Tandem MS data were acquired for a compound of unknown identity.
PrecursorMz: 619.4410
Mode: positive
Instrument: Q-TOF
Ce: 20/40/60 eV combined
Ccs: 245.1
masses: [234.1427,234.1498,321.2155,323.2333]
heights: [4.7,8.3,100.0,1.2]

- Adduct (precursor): [2M+Na]+
- Calculated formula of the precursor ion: C32H60N4NaO6+
- What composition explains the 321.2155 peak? C16H30N2NaO3+
- Give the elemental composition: C16H30N2O3
- Structure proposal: CN(C)C(=O)CC1(O)CCCN(CCOCC2CCC2)C1
- Proposed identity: 2-{1-[2-(cyclobutylmethoxy)ethyl]-3-hydroxypiperidin-3-yl}-N,N-dimethylacetamide
